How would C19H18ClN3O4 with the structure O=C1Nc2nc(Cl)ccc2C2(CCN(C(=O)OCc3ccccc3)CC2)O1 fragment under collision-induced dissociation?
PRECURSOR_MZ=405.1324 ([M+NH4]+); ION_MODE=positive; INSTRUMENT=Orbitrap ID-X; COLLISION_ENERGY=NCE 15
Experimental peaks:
Strong (over 30%): 91.0538 252.0534
Medium (5 to 30%): 388.1062
Weak (up to 5%): 344.1160
